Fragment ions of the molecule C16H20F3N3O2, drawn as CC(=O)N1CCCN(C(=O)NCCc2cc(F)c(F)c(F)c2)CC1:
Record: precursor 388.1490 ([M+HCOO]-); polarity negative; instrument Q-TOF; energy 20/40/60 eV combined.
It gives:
m/z (Th)	141.1035	145.0273	342.1438
Int.	48	49	100
annotation	C7H13N2O-	C7H4F3-	C16H19F3N3O2-
